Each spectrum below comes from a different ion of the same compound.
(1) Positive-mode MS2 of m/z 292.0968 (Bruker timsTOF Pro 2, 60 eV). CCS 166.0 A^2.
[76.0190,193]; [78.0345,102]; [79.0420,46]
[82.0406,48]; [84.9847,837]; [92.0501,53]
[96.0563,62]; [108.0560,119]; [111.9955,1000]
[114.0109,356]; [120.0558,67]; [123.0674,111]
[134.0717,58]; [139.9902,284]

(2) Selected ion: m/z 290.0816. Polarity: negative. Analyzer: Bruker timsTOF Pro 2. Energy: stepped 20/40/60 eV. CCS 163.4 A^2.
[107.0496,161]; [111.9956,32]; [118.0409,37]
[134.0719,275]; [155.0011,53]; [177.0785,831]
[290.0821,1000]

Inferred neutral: 291.0895 from 292.0968 as [M+H]+, 291.0889 from 290.0816 as [M-H]-
Question: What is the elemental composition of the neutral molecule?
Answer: C13H14ClN5O
Question: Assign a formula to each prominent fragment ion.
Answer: from the [M-H]- precursor, 177.0785 C8H9N4O-, 155.0011 C6H4ClN2O-, 134.0719 C7H8N3-, 118.0409 C6H4N3-, 111.9956 C5H3ClN-
Question: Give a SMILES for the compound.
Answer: c1nccc(C(=O)N2CCCCC2c2nc[nH]n2)c1Cl
Question: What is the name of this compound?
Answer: 3-chloro-4-[2-(1H-1,2,4-triazol-3-yl)piperidine-1-carbonyl]pyridine
